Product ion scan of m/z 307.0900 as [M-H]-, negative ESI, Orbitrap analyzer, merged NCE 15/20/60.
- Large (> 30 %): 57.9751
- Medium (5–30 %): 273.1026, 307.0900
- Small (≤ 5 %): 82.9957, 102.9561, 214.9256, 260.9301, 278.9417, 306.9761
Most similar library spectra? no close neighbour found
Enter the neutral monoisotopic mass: 308.0983
Predicted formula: C18H16N2OS
Fragment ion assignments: 57.9751 CNS-
Title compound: 4-Methyl-5-benzoyl-6-phenyl-3,6-dihydropyrimidine-2(1H)-thione
Structure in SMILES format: CC1=C(C(=O)c2ccccc2)C(c2ccccc2)NC(=S)N1
